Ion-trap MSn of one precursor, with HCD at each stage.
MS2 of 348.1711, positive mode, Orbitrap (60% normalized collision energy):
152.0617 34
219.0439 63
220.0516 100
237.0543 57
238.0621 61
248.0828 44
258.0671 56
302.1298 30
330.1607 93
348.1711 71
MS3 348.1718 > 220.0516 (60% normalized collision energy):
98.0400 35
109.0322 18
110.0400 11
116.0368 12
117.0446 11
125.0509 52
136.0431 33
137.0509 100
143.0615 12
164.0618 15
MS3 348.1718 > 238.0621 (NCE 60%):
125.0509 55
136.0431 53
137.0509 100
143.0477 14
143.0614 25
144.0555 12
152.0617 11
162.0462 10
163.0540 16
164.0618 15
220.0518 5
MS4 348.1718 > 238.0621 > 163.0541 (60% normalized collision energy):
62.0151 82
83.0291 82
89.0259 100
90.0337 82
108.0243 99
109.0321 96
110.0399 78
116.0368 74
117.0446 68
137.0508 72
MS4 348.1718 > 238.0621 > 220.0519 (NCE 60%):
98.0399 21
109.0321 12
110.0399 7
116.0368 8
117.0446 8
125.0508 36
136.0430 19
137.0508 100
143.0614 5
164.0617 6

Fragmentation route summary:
C18H23FN3O3+ -(C8H16O)-> C10H7FN3O2+
C18H23FN3O3+ -(C8H14)-> C10H9FN3O3+ -(H2O)-> C10H7FN3O2+
{"adduct": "[M+H]+", "formula": "C18H22FN3O3", "smiles": "CCn1cc(C(=O)O)c(=O)c2c(N)c(F)c(NC3CCCCC3)cc21"}
